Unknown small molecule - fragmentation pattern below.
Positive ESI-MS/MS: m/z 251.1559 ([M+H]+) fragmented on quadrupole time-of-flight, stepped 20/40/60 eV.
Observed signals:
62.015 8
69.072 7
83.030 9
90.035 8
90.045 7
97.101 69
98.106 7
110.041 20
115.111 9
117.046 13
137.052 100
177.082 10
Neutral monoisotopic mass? 250.1481
Precursor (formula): C14H20FN2O+
Determine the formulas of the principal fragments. 137.052 C7H6FN2+; 110.041 C6H5FN+; 97.101 C7H13+
Looking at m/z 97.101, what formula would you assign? C7H13+
Going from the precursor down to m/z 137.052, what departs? C7H14O
Deduce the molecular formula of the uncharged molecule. C14H19FN2O
Ring/double-bond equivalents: 6
What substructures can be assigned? alcohol; aniline nitrogen; nitrile; benzene ring; aryl fluoride
SMILES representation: CCC(CC(C)CO)Nc1ccc(C#N)cc1F
